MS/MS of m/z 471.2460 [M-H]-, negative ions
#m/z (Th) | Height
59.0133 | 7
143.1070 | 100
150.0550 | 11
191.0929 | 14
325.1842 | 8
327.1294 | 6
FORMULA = C21H36N4O8
FRAGMENTS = 191.0929 C8H15O5-; 59.0133 C2H3O2-
CLASS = Lipids and lipid-like molecules > Fatty Acyls > Fatty acid esters
SMILES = CCCCCCCC(=O)OCC(O)C(OC)C1OC(C(=O)O)=CC(N=C(N)N)C1NC(C)=O
NAME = Laninamivir octanoate
INSTRUMENT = Orbitrap ID-X
COLLISION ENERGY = 30% (normalized)
